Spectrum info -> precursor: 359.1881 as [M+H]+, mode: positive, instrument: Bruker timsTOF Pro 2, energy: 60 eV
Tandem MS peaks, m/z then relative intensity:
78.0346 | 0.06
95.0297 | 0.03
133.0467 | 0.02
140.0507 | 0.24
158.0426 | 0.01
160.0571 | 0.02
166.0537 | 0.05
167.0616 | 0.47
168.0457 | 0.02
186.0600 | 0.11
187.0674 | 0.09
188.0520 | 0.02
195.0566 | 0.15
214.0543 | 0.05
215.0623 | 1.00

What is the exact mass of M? 358.1805
Which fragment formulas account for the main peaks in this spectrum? 215.0623 C12H8FN2O+, 187.0674 C11H8FN2+, 186.0600 C11H7FN2+
Fragment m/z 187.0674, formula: C11H8FN2+
Which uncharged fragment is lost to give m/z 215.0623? C7H16N2O
Elemental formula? C19H23FN4O2
Functional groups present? amide; tertiary amine; aniline nitrogen; benzene ring; pyridine; morpholine; aryl fluoride
Output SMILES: CN(C)CC1CN(C(=O)c2cccnc2Nc2ccccc2F)CCO1
What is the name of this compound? 3-{2-[(dimethylamino)methyl]morpholine-4-carbonyl}-N-(2-fluorophenyl)pyridin-2-amine
